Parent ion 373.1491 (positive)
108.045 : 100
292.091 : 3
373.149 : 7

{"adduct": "[M+H]+", "neutral_mass": "372.1409", "candidate_formulas": "C16H19F3N4O3 (+2.4 ppm), C22H20N4S (+2.6 ppm), C13H21ClF4N6 (-9.2 ppm); 99 CHNOPSFCl formulas within 10 ppm", "formula": "C16H19F3N4O3", "precursor_ion": "C16H20F3N4O3+", "groups": "amide; methoxy; piperidine; trifluoromethyl", "smiles": "COC1(c2nc(CC(F)(F)F)no2)CCN(C(=O)c2cccn2C)CC1", "name": "4-methoxy-1-(1-methyl-1H-pyrrole-2-carbonyl)-4-[3-(2,2,2-trifluoroethyl)-1,2,4-oxadiazol-5-yl]piperidine", "instrument": "Bruker timsTOF Pro 2", "collision_energy": "20 eV", "ccs": "185.4"}
